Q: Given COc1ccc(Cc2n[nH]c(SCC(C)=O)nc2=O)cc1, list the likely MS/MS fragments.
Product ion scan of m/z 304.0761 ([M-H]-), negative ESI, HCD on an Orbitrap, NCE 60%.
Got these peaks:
mz_values = [41.014, 41.998, 57.975, 59.991, 70.983, 112.993, 131.037, 145.029, 186.042, 214.061]
intensity_values = [86, 405, 735, 52, 999, 60, 143, 353, 62, 251]
ann = ["", "CNO-", "", "", "", "", "", "", "C10H6N2O2-", "C11H8N3O2-"]
